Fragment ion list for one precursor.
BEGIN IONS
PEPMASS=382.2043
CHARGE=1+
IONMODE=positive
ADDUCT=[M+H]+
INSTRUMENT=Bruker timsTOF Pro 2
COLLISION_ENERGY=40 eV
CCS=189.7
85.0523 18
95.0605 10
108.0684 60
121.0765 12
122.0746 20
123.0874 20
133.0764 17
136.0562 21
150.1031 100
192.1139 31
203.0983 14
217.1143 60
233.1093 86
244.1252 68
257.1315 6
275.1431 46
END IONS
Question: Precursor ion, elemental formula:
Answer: C21H25FN5O+
Question: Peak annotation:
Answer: 244.1252 C14H15FN3+, 233.1093 C13H14FN2O+, 217.1143 C13H14FN2+, 192.1139 C10H14N3O+, 150.1031 C8H12N3+
Question: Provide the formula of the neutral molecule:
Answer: C21H24FN5O
Question: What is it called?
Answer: 3-[1-(2-fluorophenyl)-3,5-dimethyl-1H-pyrazol-4-yl]-4-[(6-methylpyrimidin-4-yl)methyl]morpholine
Question: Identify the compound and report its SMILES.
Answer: Cc1cc(CN2CCOCC2c2c(C)nn(-c3ccccc3F)c2C)ncn1
